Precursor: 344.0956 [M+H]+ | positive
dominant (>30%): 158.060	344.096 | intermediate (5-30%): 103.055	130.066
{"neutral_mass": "343.0878", "formula": "C18H17NO4S", "precursor_ion": "C18H18NO4S+", "fragments": "158.060 C10H8NO+; 130.066 C9H8N+; 103.055 C8H7+", "groups": "sulfone; benzene ring", "smiles": "O=S(=O)(CCOc1ccccc1)Cc1coc(-c2ccccc2)n1", "name": "4-[(2-phenoxyethanesulfonyl)methyl]-2-phenyl-1,3-oxazole", "instrument": "Bruker timsTOF Pro 2", "collision_energy": "20 eV", "ccs": "174.7"}
